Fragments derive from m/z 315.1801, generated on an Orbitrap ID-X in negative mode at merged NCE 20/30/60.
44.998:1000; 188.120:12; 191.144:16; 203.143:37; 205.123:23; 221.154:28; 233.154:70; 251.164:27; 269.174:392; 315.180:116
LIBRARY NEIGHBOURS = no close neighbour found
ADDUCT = [M+HCOO]-
FORMULA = C15H26O4
PRECURSOR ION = C16H27O6-
FRAGMENTS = 269.174 C15H25O4-; 233.154 C15H21O2-; 203.143 C14H19O-
CLASS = Organooxygen compounds / Alcohols and polyols
NP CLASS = Terpenoids > Sesquiterpenoids
GROUPS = alcohol
SMILES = CC1(C)CCCC2(C)C1C(O)C=C(CO)C2(O)CO
NAME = 12-Hydroxy-6-epi-albrassitriol
MAIN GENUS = Aspergillus
